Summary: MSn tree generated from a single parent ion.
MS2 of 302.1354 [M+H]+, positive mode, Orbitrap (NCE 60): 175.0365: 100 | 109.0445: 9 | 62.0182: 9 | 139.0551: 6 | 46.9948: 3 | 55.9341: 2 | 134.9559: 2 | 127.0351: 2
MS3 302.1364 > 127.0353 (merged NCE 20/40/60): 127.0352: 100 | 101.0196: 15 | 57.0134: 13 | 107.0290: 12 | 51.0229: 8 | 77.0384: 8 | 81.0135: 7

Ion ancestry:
C15H19F3NO2+ -(C8H14FNO2)-> C7H5F2+
Question: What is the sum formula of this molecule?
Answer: C15H18F3NO2
Question: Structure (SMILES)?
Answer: OC1CC2CCC(C1)N2Cc1ccc(OC(F)(F)F)cc1
